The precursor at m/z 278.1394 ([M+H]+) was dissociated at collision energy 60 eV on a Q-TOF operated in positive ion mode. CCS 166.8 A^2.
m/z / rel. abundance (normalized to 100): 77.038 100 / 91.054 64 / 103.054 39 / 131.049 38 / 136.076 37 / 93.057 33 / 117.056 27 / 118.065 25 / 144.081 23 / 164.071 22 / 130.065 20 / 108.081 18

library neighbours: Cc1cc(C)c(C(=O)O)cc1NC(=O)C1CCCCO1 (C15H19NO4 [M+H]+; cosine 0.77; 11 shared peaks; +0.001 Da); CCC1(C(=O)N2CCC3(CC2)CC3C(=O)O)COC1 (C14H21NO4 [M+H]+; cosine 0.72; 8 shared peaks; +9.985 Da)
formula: C15H19NO4
diagnostic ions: 77.038 = phenyl
smiles: COC(C(=O)Nc1cc(C(=O)O)c(C)cc1C)C1CC1
name: 5-(2-cyclopropyl-2-methoxyacetamido)-2,4-dimethylbenzoic acid
